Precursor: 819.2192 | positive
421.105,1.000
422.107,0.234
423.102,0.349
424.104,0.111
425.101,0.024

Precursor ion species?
[2M+Na]+
Enter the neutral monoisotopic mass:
398.1146
Which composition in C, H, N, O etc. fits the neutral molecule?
C20H19ClN4O3
What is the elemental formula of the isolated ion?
C40H38Cl2N8NaO6+
Instrument:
Bruker timsTOF Pro 2
Collision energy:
60 eV
CCS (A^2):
271.9
